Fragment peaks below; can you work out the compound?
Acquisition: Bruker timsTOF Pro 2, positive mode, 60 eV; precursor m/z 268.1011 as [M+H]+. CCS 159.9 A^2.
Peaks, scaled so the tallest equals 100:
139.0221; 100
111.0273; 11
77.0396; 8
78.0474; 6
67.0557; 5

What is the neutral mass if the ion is [M+H]+? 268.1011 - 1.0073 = 267.0938 Da.
Formula: C13H17NO3S, +3.4 ppm, RDBE 6 (one of 17 candidates at 10 ppm).
Consistent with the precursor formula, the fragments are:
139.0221 C7H7OS+, loss of C6H11NO2
111.0273 C6H7S+, loss of C7H11NO3
78.0474 C6H6+, loss of C7H12NO3S
77.0396 C6H5+, loss of C7H13NO3S
67.0557 C5H7+, loss of C8H11NO3S
For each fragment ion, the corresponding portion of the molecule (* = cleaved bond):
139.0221 *C(=O)c1cc(C)c(C)s1
111.0273 *c1cc(C)c(C)s1
ID: Cc1sc(C(=O)N2CCCCC2C(=O)O)cc1C  FORMULA: C13H17NO3S
